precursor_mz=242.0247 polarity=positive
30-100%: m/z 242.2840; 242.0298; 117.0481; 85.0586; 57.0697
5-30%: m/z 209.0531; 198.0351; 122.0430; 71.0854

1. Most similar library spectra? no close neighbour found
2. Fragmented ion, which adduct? [M+Na]+
3. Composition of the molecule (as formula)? C11H9NO2S
4. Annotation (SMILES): Cc1ccc(-c2nc(C(=O)O)cs2)cc1
5. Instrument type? Orbitrap ID-X
6. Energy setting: NCE 20%
